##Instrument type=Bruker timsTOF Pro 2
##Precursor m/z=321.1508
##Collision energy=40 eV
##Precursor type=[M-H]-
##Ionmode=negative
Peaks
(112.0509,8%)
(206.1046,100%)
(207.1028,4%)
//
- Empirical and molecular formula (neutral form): C14H22N6OS
- Structure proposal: CC(C)Cc1nnc(NC(=O)CN(C)Cc2cnn(C)c2)s1
